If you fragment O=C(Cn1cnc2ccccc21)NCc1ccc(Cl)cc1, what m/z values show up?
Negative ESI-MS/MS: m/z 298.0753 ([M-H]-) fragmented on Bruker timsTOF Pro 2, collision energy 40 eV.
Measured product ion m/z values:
{"mz": [77.039, 102.035, 117.046, 129.046, 131.062], "I": [3, 10, 100, 14, 40]}
